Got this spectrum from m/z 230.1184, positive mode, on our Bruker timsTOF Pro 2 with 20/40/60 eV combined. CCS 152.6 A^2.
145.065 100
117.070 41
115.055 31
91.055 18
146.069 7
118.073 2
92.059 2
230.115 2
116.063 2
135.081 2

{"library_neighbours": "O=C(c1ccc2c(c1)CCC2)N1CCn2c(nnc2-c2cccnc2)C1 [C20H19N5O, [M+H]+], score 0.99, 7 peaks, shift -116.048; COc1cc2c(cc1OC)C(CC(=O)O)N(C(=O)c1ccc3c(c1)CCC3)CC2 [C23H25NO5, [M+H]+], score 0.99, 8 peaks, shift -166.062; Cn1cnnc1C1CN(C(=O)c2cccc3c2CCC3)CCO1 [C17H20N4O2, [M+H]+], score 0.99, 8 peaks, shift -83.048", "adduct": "[M+H-H2O]+", "neutral_mass": "247.1208", "candidate_formulas": "C11H18FNO4 (-1.2 ppm), C14H17NO3 (+3.4 ppm), C12H19F2NS (+4.3 ppm), C8H18N5O2P (+7.6 ppm); 9 CHNOPSFCl formulas within 10 ppm", "formula": "C14H17NO3", "groups": "carboxylic acid; amide; benzene ring", "name": "3-[(2,3-dihydro-1H-inden-4-yl)formamido]-2-methylpropanoic acid", "smiles": "CC(CNC(=O)c1cccc2c1CCC2)C(=O)O"}
